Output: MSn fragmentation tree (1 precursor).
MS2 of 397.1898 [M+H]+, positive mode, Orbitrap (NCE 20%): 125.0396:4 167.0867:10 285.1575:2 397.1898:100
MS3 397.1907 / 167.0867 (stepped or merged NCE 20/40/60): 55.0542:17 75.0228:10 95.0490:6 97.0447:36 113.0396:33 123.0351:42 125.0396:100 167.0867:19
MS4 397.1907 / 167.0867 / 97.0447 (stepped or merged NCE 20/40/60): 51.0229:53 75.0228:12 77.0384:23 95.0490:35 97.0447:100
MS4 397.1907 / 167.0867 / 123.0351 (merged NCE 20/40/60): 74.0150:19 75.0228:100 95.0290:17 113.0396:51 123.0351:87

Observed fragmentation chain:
C21H25F4N2O+, minus C11H13F3N2 gives C10H12FO+, minus C4H6O gives C6H6F+
formula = C21H24F4N2O
smiles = C1CN(c2cccc(C(F)(F)F)c2)CCN1CCCCOc1ccc(F)cc1
